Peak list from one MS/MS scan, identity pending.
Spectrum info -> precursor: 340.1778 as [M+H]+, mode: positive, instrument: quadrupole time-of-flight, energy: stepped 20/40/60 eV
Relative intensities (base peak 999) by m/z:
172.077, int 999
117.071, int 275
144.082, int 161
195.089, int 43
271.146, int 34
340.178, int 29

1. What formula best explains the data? C18H21N5O2
2. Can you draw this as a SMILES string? Cc1ccc2[nH]c(C(=O)N3CCOC(Cn4ccnn4)C3)cc2c1C
